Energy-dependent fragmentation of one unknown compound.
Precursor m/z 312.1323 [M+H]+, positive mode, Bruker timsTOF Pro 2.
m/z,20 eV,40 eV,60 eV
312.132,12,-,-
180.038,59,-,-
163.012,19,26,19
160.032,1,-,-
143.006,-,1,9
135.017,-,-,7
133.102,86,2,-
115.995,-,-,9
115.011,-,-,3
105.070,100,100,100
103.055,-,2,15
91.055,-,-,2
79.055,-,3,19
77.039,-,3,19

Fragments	180.038 C5H5F3N3O+; 163.012 C5H2F3N2O+; 133.102 C10H13+; 105.070 C8H9+; 103.055 C8H7+
Formula	C15H16F3N3O
Smiles	Cc1ccccc1CC(C)NC(=O)c1nc[nH]c1C(F)(F)F
